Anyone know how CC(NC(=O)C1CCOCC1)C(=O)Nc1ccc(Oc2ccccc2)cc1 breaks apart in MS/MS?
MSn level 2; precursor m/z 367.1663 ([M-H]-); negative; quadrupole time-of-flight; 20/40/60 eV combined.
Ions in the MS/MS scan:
m=107.036 h=60
m=119.052 h=2
m=184.076 h=58 (C12H10NO-)
m=255.103 h=21
m=256.116 h=26
m=367.167 h=100 (C21H23N2O4-)
